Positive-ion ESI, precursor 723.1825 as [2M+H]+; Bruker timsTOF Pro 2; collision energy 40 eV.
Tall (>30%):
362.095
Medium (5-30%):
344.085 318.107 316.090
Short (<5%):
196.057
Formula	C17H13F2N3O4
Fragments	362.095 C17H14F2N3O4+
Smiles	c1(C(=O)NC2CCN(c3c(F)cccc3F)C2=O)ccc(C(=O)O)nc1
